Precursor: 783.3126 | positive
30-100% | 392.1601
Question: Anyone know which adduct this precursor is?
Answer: [2M+H]+
Question: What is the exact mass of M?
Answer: 391.1532
Question: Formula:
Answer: C22H21N3O4
Question: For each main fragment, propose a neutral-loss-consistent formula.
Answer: 392.1601 C22H22N3O4+
Question: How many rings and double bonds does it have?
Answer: 14
Question: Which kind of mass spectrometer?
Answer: Bruker timsTOF Pro 2
Question: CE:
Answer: 20 eV
Question: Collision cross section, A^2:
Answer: 276.9
